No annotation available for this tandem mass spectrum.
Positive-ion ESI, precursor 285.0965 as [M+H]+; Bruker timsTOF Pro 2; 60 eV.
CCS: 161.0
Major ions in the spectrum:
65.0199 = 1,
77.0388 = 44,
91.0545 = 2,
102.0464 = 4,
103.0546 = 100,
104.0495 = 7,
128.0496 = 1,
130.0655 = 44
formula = C12H11F3N4O
smiles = OC(Cn1nnnc1C=Cc1ccccc1)C(F)(F)F
name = 1,1,1-trifluoro-3-[5-(2-phenylethenyl)-1H-1,2,3,4-tetrazol-1-yl]propan-2-ol
